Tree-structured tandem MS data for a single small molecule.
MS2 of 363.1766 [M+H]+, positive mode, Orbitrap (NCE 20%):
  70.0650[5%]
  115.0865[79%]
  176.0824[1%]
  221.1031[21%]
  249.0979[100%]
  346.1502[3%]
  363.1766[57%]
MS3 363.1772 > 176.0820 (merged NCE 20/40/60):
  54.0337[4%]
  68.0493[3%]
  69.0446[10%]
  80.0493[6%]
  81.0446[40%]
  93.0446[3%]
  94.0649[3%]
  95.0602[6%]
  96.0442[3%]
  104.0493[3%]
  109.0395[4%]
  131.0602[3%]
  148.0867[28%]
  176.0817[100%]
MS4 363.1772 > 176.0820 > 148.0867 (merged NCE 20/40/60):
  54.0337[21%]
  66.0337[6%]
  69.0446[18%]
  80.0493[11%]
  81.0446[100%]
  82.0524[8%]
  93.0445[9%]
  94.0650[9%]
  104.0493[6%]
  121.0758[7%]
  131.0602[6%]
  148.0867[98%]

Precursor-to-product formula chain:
C16H23N6O4+ -(C7H13N3O3)-> C9H10N3O+ -(CO)-> C8H10N3+
- What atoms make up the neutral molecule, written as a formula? C16H22N6O4
- NP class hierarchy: Amino acids and Peptides; Small peptides
- 2D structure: NC(=O)C1CCCN1C(=O)C(Cc1cnc[nH]1)NC(=O)C1CCC(=O)N1
- Which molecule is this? protirelin
- Source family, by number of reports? Hominidae
